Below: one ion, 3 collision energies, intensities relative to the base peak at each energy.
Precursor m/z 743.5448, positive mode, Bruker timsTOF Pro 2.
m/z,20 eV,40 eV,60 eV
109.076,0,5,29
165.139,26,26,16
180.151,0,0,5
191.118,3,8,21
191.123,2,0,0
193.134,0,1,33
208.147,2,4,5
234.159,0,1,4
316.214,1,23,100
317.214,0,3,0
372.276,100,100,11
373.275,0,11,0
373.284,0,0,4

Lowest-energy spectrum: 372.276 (C21H34N5O+) on top. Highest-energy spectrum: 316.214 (C17H26N5O+) on top.
Adduct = [2M+H]+
Fragments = 372.276 C21H34N5O+; 316.214 C17H26N5O+; 193.134 C11H17N2O+; 191.118 C11H15N2O+; 165.139 C10H17N2+; 109.076 C6H9N2+
Formula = C21H33N5O
Smiles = O1CCN(c2ccc(CNC(C)c3cnn(C(C)(C)C)c3C)cn2)CC1C
